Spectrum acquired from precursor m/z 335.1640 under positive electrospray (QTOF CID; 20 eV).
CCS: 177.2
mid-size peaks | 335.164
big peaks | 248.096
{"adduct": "[M+H]+", "formula": "C17H23ClN4O", "smiles": "C(C1CCCCN1c1nc(C)c(C#N)cc1Cl)N1CCOCC1"}
